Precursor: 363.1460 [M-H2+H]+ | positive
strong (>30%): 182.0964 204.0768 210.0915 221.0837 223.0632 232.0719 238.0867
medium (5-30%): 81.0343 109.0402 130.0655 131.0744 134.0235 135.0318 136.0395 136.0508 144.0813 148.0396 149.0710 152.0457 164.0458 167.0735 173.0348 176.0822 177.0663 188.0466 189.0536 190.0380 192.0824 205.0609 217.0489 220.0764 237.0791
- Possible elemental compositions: C20H20N4O3 (+2.3 ppm), C10H18F2N10O3 (+3.4 ppm), C12H25ClN8OS (-4.6 ppm); 80 CHNOPSFCl formulas within 10 ppm
- Determine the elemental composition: C20H20N4O3
- Assign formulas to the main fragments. 238.0867 C15H12NO2+; 232.0719 C11H10N3O3+; 204.0768 C10H10N3O2+
- Name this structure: N-(5-methoxypyrazin-2-yl)-3-[(2-methyl-2,3-dihydro-1H-indol-1-yl)methyl]furan-2-carboxamide
- Top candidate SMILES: COc1cnc(NC(=O)c2occc2CN2c3ccccc3CC2C)cn1
- Instrument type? Bruker timsTOF Pro 2
- Which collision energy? 40 eV
- Collision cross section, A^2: 186.0
